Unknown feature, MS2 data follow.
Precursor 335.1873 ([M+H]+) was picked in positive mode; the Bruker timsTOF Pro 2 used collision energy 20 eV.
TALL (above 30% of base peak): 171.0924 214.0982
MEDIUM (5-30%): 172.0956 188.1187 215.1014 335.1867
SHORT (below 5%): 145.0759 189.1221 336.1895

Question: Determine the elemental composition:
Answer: C20H22N4O
Question: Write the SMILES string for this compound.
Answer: CC(NC(=O)NCCc1ccccc1)c1nc(-c2ccccc2)c[nH]1
Question: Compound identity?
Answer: 3-[1-(4-phenyl-1H-imidazol-2-yl)ethyl]-1-(2-phenylethyl)urea
